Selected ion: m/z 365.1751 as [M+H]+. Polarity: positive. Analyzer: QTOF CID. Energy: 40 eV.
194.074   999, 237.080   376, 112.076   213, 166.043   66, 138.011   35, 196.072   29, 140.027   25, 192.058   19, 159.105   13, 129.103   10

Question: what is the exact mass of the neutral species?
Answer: 364.1666
Question: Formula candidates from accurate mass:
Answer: C11H27F2N4O5P (-2.4 ppm), C18H25ClN4O2 (+3.3 ppm), C18H33ClOS2 (+4.6 ppm), C16H21FN6O3 (+5.2 ppm); 69 CHNOPSFCl formulas within 10 ppm
Question: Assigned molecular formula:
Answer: C18H25ClN4O2
Question: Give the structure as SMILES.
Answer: O=C(NCCNC(=O)C1CC1)NC1CCCN(c2ccccc2Cl)C1
